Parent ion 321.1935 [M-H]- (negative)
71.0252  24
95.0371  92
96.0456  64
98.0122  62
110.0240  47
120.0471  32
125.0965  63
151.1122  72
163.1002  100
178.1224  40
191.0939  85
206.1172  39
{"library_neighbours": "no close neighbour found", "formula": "C16H26N4O3", "fragments": "191.0939 C9H11N4O-, 178.1224 C11H16NO-, 163.1002 C8H11N4-, 151.1122 C10H15O-, 125.0965 C8H13O-, 110.0240 C5H4NO2-, 96.0456 C5H6NO-, 95.0371 C3H3N4-", "smiles": "CN(C)c1noc(CNC(=O)C2CC(O)(C3CCCCC3)C2)n1", "instrument": "Bruker timsTOF Pro 2", "collision_energy": "60 eV", "ccs": "189.1"}
